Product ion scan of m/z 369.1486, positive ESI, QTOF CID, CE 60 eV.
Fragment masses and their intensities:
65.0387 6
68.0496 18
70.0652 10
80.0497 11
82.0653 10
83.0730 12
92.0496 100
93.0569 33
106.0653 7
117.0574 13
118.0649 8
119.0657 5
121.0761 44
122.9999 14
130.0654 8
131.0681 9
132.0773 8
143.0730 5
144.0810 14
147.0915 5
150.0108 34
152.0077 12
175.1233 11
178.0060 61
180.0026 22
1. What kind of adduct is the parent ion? [M+H]+
2. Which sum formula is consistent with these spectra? C20H21ClN4O
3. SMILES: C1CC(NC(=O)c2[nH]c3ccccc3c2Cl)CCN1Cc1ccccn1
